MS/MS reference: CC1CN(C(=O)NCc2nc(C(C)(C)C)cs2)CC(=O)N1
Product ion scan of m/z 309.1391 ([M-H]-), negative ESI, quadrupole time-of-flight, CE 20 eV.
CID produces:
113.0704=99(C5H9N2O-) 140.0540=772(C7H10NS-) 195.0593=702(C9H11N2OS-) 309.1397=1000(C14H21N4O2S-)
Collision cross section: 183.9
